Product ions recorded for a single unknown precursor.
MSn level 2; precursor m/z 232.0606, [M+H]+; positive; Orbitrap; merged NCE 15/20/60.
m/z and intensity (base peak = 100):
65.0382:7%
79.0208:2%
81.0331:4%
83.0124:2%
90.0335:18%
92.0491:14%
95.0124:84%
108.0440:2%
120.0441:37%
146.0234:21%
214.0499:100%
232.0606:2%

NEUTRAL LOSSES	H2O (water) to 214.0499
FORMULA	C12H9NO4
SMILES	O=C(Nc1ccccc1C(=O)O)c1ccco1
NAME	2-(furan-2-amido)benzoic acid
